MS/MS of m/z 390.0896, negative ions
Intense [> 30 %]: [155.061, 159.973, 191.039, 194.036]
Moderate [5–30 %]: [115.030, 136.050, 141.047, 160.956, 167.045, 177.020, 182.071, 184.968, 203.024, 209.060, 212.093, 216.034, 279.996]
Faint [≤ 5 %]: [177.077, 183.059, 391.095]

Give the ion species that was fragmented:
[M-H]-
Molecular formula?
C18H19Cl2N5O
Report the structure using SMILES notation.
Cc1nn(-c2ccc(Cl)c(Cl)c2)c(NC(=O)C(C)c2cnn(C)c2)c1C
Which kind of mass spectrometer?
Bruker timsTOF Pro 2
Collision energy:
60 eV
CCS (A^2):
264.0
